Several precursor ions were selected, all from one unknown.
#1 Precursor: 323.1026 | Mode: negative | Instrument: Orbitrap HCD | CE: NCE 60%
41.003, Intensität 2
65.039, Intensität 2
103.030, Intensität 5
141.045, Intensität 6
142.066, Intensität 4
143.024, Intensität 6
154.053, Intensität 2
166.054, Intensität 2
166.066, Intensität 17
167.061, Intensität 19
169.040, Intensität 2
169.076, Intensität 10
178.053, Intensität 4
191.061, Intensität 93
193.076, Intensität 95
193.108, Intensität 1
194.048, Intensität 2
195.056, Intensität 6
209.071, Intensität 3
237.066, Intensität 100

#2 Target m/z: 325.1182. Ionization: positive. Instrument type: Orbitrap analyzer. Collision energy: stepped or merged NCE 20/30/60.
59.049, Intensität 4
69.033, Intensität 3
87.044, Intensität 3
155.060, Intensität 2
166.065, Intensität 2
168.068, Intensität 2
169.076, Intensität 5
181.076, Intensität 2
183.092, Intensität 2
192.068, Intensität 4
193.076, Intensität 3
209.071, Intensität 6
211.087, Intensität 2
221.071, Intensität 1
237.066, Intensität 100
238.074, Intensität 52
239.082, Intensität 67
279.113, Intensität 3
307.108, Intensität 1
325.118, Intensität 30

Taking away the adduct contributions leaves 324.1099 from 323.1026 as [M-H]-, 324.1109 from 325.1182 as [M+H]+.
Molecular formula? C18H16N2O4
Main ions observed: from the [M-H]- precursor, 237.066 C14H9N2O2-, 193.076 C13H9N2-, 191.061 C13H7N2-, 167.061 C11H7N2-, 166.066 C12H8N-
What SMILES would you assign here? CC(C)(Oc1cc2c(cc1-c1cncc(C#N)c1)CCO2)C(=O)O
